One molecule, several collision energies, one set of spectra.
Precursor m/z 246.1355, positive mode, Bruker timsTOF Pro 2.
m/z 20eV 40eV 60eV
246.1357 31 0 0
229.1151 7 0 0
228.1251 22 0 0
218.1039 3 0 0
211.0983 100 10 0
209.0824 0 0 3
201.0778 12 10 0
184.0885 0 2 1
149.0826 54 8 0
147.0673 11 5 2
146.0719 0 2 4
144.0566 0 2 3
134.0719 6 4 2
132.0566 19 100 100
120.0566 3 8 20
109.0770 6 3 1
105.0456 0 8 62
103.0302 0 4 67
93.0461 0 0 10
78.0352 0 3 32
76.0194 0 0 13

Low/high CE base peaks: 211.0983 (C12H11N4+) / 132.0566 (C7H6N3+).
1. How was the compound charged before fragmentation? [M+H]+
2. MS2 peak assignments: 228.1251 C12H14N5+; 211.0983 C12H11N4+; 201.0778 C10H9N4O+; 149.0826 C7H9N4+; 147.0673 C7H7N4+; 132.0566 C7H6N3+; 120.0566 C6H6N3+; 103.0302 C6H3N2+
3. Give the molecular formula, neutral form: C12H15N5O
4. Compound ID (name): 1-amino-N-({3H-imidazo[4,5-b]pyridin-2-yl}methyl)cyclobutane-1-carboxamide
5. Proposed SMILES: NC1(C(=O)NCc2nc3cccnc3[nH]2)CCC1
